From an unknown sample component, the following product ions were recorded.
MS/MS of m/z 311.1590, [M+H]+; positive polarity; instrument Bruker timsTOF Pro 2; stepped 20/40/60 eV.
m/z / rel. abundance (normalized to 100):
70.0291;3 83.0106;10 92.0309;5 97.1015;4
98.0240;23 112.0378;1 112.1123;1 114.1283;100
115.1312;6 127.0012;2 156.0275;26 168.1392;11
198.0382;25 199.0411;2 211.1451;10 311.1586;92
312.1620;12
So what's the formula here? C13H21F3N2O3
Which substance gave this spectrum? 2,2,2-trifluoroethyl N-[3-(2,6-dimethylpiperidin-1-yl)-3-oxopropyl]carbamate
Identify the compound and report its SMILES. CC1CCCC(C)N1C(=O)CCNC(=O)OCC(F)(F)F
